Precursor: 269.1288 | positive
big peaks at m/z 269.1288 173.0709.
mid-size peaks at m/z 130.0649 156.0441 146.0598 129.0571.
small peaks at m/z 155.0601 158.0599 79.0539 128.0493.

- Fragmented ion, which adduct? [M+H]+
- Mass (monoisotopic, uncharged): 268.1212
- So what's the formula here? C16H16N2O2
- Does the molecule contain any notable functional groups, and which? amide, alcohol, benzene ring, pyridine
- Connectivity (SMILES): O=C(NC1C=CC(CO)C1)c1cccc2cnccc12
- Instrument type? Orbitrap ID-X
- Collision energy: stepped or merged NCE 15/20/45/60
